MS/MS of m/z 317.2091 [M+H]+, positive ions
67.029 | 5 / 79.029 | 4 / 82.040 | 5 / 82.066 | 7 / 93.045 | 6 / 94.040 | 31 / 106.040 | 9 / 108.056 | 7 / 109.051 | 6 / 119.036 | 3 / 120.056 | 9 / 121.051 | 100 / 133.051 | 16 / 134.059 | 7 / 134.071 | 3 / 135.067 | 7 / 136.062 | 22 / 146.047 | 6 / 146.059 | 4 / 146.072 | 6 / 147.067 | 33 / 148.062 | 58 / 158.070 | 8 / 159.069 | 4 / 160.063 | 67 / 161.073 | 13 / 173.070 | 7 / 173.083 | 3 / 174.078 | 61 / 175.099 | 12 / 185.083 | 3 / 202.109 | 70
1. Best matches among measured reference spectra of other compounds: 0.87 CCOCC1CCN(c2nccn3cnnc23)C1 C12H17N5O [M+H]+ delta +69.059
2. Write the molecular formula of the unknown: C16H24N6O
3. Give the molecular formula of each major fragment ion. 202.109 C10H12N5+, 160.063 C7H6N5+, 121.051 C5H5N4+
4. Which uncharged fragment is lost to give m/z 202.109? C6H13NO
5. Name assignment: 2,6-dimethyl-4-[(1-{[1,2,4]triazolo[4,3-a]pyrazin-8-yl}pyrrolidin-2-yl)methyl]morpholine
6. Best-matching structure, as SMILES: CC1CN(CC2CCCN2c2nccn3cnnc23)CC(C)O1
7. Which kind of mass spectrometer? Bruker timsTOF Pro 2
8. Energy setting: 60 eV
9. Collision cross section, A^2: 172.2
